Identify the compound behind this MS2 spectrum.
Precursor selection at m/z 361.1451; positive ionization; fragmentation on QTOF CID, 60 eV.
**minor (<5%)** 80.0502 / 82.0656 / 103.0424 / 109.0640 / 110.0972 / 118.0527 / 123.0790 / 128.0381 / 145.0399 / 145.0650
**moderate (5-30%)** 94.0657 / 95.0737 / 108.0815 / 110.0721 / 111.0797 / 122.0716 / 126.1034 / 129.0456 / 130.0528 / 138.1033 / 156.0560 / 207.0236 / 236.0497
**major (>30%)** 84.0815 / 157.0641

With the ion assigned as [M+H]+, the free molecule has mass 361.1451 - 1.0073 = 360.1378.
Mass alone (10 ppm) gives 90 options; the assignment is C16H20N6O2S, error +2.7 ppm, RDBE 10.
Peak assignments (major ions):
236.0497 C10H10N3O2S+, loss of C6H11N3
138.1033 C7H12N3+, loss of C9H9N3O2S
130.0528 C8H6N2+, loss of C8H15N4O2S
126.1034 C6H12N3+, loss of C10H9N3O2S
110.0721 C5H8N3+, loss of C11H13N3O2S
Product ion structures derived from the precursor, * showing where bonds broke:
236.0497 *CNc1ncnc2ccc(S(C)(=O)=O)cc12
138.1033 *Cc1nnc(C(C)C)n1C
130.0528 *c1ccc2ncnc(*)c2c1
126.1034 *c1nnc(C(C)C)n1C
ID: CC(C)c1nnc(CNc2ncnc3ccc(S(C)(=O)=O)cc23)n1C  FORMULA: C16H20N6O2S
